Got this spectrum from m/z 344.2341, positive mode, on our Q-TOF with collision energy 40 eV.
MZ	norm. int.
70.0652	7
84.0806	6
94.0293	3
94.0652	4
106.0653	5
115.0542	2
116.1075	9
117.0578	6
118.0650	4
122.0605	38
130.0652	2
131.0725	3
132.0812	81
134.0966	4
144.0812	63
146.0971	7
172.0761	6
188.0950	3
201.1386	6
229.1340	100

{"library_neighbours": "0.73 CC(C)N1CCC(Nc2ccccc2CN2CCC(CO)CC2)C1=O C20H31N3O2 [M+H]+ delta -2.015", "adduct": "[M+H]+", "formula": "C20H29N3O2", "fragments": "229.1340 C14H17N2O+; 146.0971 C10H12N+; 144.0812 C10H10N+; 132.0812 C9H10N+; 122.0605 C7H8NO+; 117.0578 C8H7N+; 116.1075 C6H14NO+; 70.0652 C4H8N+", "diagnostic_ions": "84.0806 = tetrahydropyridinium (piperidine type), 70.0652 = pyrrolinium (proline/pyrrolidine immonium)", "groups": "lactam; alcohol; tertiary amine; aniline nitrogen; benzene ring; piperidine", "smiles": "C=CCN1CCC(Nc2ccccc2CN2CCC(CO)CC2)C1=O", "name": "3-[(2-{[4-(hydroxymethyl)piperidin-1-yl]methyl}phenyl)amino]-1-(prop-2-en-1-yl)pyrrolidin-2-one"}
